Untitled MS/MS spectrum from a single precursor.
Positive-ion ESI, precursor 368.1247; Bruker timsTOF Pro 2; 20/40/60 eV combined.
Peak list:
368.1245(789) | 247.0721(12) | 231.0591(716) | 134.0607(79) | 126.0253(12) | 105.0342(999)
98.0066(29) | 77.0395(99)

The [M+H]+ assignment implies a neutral mass of 368.1247 - 1.0073 = 367.1174 Da.
Entry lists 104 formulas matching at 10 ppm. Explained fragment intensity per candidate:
C12H17N9O3S -0.2 ppm, 100%
C10H19F2N9S2 +0.4 ppm, 100%
C16H18FN3O6 -1.5 ppm, 100%
C17H19F2N3O2S +2.2 ppm, 100%
Fragment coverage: C17H19F2N3O2S equals C12H17N9O3S. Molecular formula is C17H19F2N3O2S (+2.2 ppm, RDBE 9).
Fragments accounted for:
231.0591 C12H11N2OS+, loss of C5H9F2NO
77.0395 C3H6FO+, loss of C14H14FN3OS
Identified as O=C(NCc1nc(CN2CCOC(C(F)F)C2)cs1)c1ccccc1 (molecular formula C17H19F2N3O2S).
